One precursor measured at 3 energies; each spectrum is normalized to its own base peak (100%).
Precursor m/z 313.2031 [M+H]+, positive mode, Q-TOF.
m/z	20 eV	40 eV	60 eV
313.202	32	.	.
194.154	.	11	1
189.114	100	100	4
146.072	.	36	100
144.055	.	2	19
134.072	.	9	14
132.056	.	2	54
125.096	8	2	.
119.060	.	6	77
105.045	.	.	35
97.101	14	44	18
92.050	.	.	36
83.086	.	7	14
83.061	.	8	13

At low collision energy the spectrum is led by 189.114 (C10H13N4+); at high energy, 146.072 (C8H8N3+) takes over.
Formula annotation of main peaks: 194.154 C12H20NO+, 189.114 C10H13N4+, 146.072 C8H8N3+, 144.055 C8H6N3+, 134.072 C7H8N3+, 132.056 C7H6N3+, 119.060 C7H7N2+, 105.045 C6H5N2+. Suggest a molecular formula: C18H24N4O. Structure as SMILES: N#Cc1ccc(N2CCN(C(=O)CC3CCCCC3)CC2)cn1.
